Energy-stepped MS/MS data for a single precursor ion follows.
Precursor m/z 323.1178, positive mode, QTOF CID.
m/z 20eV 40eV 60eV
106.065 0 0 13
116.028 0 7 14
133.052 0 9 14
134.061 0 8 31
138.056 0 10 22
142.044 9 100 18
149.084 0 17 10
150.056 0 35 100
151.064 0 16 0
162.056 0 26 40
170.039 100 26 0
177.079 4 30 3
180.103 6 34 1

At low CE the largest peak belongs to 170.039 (C6H8N3OS+); by high CE, 150.056 (C8H8NO2+) is largest.
adduct: [M+H]+
fragments: 180.103 C10H14NO2+; 170.039 C6H8N3OS+; 162.056 C9H8NO2+; 150.056 C8H8NO2+; 142.044 C5H8N3S+; 138.056 C7H8NO2+; 134.061 C8H8NO+; 116.028 C3H6N3S+
formula: C14H18N4O3S
smiles: COc1ccc(OC)c(NC(=O)C(C)Sc2nncn2C)c1
